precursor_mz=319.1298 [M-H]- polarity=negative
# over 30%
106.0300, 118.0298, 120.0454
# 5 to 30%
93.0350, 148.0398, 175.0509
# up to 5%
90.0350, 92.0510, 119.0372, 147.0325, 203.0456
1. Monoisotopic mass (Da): 320.1372
2. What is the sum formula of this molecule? C16H20N2O5
3. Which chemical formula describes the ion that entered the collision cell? C16H19N2O5-
4. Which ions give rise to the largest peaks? 120.0454 C7H6NO-, 118.0298 C7H4NO-, 106.0300 C6H4NO-
5. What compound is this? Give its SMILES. CCC(CC)(CNC(=O)c1ccc2c(c1)OCC(=O)N2)C(=O)O
6. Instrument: Bruker timsTOF Pro 2
7. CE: 60 eV
8. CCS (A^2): 181.1
